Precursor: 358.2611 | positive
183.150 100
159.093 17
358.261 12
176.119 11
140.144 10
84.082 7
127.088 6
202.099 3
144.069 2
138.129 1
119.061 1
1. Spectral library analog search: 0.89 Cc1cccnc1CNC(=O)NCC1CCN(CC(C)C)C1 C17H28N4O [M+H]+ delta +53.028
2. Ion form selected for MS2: [M+H]+
3. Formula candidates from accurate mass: C20H31N5O (+2.7 ppm), C14H33F2N5O3 (-3.7 ppm), C17H35N5OS (-6.7 ppm); 10 CHNOPSFCl formulas within 10 ppm
4. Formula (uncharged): C20H31N5O
5. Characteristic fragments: 84.082 = tetrahydropyridinium (piperidine type)
6. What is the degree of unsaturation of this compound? 8
7. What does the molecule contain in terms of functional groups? tertiary amine; urea; benzene ring; piperidine; pyrazole
8. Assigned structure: C(Cc1nn(C)c2ccccc12)NC(=O)NC1CCN(CC(C)C)CC1
9. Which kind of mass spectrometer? Bruker timsTOF Pro 2
10. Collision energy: 20/40/60 eV combined
11. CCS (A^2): 188.4
